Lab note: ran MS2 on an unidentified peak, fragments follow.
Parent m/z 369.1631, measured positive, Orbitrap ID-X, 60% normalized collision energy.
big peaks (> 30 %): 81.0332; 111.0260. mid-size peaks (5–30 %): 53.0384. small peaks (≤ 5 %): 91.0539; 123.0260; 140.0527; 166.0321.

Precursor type [M+H]+; M(neutral) = 369.1631 - 1.0073 = 368.1558 Da.
formula_candidates=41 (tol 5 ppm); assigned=C21H24N2O2S; error=-0.1 ppm; rdbe=11
Reading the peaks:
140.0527 C7H10NS+, loss of C14H15NO2
111.0260 C6H7S+, loss of C15H18N2O2
81.0332 C5H5O+, loss of C16H20N2OS
53.0384 C4H5+, loss of C17H20N2O2S
Assign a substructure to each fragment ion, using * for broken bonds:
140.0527 *CN(*)CCc1cccs1
111.0260 *CCc1cccs1
81.0332 *Cc1ccco1
Best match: O=C(NCCCc1ccccc1)N(CCc1cccs1)Cc1ccco1 [C21H24N2O2S]
